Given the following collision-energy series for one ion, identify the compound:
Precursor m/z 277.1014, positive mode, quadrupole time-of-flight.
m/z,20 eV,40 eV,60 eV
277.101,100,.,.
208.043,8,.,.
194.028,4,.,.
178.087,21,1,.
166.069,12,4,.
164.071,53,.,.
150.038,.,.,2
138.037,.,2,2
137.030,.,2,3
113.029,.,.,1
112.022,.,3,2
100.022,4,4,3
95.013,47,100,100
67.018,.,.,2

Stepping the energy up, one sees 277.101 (C14H17N2O2S+) lose its lead to 95.013 (C5H3O2+).
Adduct: [M+H]+
Fragments: 178.087 C10H12NO2+, 166.069 C9H12NS+, 164.071 C9H10NO2+, 95.013 C5H3O2+
Formula: C14H16N2O2S
Smiles: Cc1csc(C2CCCCN2C(=O)c2ccoc2)n1
Name: 1-(furan-3-carbonyl)-2-(4-methyl-1,3-thiazol-2-yl)piperidine
